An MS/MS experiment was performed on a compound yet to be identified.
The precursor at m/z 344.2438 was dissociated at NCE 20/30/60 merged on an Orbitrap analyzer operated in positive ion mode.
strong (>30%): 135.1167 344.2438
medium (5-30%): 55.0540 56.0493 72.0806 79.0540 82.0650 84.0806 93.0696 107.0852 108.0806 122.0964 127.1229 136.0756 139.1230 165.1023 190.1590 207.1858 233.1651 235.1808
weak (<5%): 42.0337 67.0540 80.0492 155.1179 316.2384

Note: [M+H]+ assumed; M = 344.2438 - 1.0073 = 343.2365 Da.
Considering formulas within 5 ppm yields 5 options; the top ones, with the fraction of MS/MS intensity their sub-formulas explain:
C19H37NS2 -0.6 ppm, 61%
C14H29F4N5 +1.8 ppm, 33%
C18H33NO5 +1.9 ppm, 61%
C19H29N5O -2.0 ppm, 100%
Chosen: C19H29N5O. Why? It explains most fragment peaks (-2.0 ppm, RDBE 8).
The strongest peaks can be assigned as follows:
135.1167 C10H15+, loss of C9H15N5O
93.0696 C7H9+, loss of C12H21N5O
84.0806 C5H10N+, loss of C14H20N4O; tetrahydropyridinium (piperidine type)
82.0650 C5H8N+, loss of C14H22N4O
72.0806 C4H10N+, loss of C15H20N4O
56.0493 C3H6N+, loss of C16H24N4O
55.0540 C4H7+, loss of C15H23N5O
Each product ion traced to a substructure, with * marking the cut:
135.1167 *C12CC3CC(CC(C3)C1)C2
84.0806 *C1CCNCC1
82.0650 *C1CCNCC1
72.0806 *CCNCC*
Answer: C19H29N5O, Cc1c(C(=O)NC23CC4CC(CC(C4)C2)C3)nnn1C1CCNCC1
